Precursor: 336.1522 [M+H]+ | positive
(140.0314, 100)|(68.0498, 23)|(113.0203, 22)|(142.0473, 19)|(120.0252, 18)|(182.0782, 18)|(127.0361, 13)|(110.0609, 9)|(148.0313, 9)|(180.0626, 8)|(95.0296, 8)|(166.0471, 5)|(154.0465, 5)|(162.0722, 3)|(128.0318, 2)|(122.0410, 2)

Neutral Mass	335.1445
Formula	C17H19F2N3O2
Fragments	182.0782 C10H10F2N+; 142.0473 C7H6F2N+; 140.0314 C7H4F2N+; 113.0203 C6H3F2+; 68.0498 C4H6N+
Smiles	Cc1noc(C)c1CC(=O)NC1CCN(c2ccc(F)cc2F)C1
Instrument	Bruker timsTOF Pro 2
Collision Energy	60 eV
Ccs	179.1
